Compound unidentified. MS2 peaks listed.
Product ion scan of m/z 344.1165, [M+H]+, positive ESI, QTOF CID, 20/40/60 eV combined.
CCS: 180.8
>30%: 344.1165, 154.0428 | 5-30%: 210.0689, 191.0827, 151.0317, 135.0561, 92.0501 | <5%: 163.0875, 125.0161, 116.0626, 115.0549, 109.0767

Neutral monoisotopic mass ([M+H]+): 344.1165 - 1.0073 = 343.1092 Da
Formula: C18H18ClN3O2, +1.4 ppm, RDBE 11 (one of 67 candidates at 10 ppm).
Reading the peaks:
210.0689 C11H13ClNO+, loss of C7H6N2O
154.0428 C8H9ClN+, loss of C10H10N2O2
151.0317 C9H8Cl+, loss of C9H11N3O2
135.0561 C7H7N2O+, loss of C11H12ClNO
116.0626 C9H8+, loss of C9H11ClN3O2
109.0767 C6H9N2+, loss of C12H10ClNO2
92.0501 C6H6N+, loss of C12H13ClN2O2
Everything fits CN1C(=O)CC(C(=O)NCc2cccnc2)C1c1cccc(Cl)c1, a C18H18ClN3O2 molecule.
A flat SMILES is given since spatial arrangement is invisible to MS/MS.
